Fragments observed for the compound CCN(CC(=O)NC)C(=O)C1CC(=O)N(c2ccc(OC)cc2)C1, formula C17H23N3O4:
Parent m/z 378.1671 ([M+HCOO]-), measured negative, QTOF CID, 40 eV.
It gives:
107.037=32;111.033=37;115.089=65;126.057=20;140.072=59;152.071=32;201.042=73;216.066=100
